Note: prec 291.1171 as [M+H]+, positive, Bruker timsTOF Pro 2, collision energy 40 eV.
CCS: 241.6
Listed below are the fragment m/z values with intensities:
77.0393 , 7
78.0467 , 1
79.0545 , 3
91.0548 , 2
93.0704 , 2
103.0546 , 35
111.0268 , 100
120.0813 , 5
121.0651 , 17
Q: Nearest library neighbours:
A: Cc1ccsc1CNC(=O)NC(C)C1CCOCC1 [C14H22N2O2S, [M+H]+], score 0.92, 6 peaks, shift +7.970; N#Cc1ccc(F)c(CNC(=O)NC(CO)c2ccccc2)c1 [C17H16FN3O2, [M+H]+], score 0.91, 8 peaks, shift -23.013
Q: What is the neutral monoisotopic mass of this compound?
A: 290.1089
Q: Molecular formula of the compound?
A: C15H18N2O2S
Q: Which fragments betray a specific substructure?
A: 91.0548 = benzyl/tropylium, 77.0393 = phenyl
Q: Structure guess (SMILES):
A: Cc1ccsc1CNC(=O)NC(CO)c1ccccc1
